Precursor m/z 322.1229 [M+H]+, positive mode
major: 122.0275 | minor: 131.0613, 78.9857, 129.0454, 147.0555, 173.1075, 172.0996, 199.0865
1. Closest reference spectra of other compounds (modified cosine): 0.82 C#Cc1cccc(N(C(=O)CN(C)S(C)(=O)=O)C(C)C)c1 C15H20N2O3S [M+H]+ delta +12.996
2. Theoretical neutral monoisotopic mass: 321.1147
3. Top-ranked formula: C15H19N3O3S
4. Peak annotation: 131.0613 C8H7N2+, 122.0275 C3H8NO2S+, 78.9857 CH3O2S+
5. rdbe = 8
6. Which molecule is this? N-(3-cyanophenyl)-N-cyclobutyl-2-(N-methylmethanesulfonamido)acetamide
7. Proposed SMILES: N(C(=O)CN(C)S(C)(=O)=O)(c1cccc(C#N)c1)C1CCC1
8. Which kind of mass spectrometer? Bruker timsTOF Pro 2
9. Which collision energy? 40 eV
10. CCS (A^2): 176.9
